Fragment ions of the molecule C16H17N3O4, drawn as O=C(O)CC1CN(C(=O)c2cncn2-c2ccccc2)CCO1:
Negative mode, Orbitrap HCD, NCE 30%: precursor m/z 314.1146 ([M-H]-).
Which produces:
41.9984 ... 3
67.0301 ... 24
86.0248 ... 3
93.0347 ... 3
111.0203 ... 65
143.0618 ... 100
154.0626 ... 7
183.0933 ... 2
187.0519 ... 23
230.0943 ... 6
252.1153 ... 2
